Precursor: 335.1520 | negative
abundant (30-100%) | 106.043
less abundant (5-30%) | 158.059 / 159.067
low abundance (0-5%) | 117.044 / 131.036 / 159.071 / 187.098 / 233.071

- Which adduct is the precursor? [M-H]-
- Formula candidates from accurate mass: C19H20N4O2 (+1.9 ppm), C16H24ClF3N2 (+3.8 ppm), C19H25FO2S (+10.0 ppm); 44 CHNOPSFCl formulas within 10 ppm
- Provide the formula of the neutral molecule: C19H20N4O2
- Structure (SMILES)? CCn1cnnc1-c1cccc(NC(=O)Cc2ccccc2OC)c1
- Which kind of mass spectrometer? Bruker timsTOF Pro 2
- CE: 60 eV
- CCS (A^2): 184.1
